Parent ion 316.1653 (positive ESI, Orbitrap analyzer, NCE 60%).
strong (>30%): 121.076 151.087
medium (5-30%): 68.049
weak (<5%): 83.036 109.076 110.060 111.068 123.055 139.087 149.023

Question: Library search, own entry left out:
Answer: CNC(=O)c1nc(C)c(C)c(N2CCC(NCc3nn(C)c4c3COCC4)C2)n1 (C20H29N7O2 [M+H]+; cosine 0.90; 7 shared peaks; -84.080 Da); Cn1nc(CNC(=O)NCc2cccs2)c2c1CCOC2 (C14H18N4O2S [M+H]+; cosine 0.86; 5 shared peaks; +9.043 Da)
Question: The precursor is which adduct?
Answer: [M+H]+
Question: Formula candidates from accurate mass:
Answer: C17H21N3O3 (-0.9 ppm), C14H25ClF3NO (+1.1 ppm), C10H27ClN5O2P (-3.4 ppm); 17 CHNOPSFCl formulas within 5 ppm
Question: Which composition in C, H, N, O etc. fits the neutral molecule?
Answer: C17H21N3O3
Question: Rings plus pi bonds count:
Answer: 9
Question: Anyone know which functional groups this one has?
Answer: amide, benzene ring, pyrazole
Question: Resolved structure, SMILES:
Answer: Cc1ccccc1OCC(=O)NCc1nn(C)c2c1COCC2
